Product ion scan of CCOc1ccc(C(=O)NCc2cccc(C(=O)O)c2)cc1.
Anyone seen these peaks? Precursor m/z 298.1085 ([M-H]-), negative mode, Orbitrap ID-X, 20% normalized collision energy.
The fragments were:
{(298.109 0.868);(254.119 0.021);(226.088 1.000);(210.093 0.338);(164.072 0.022)}
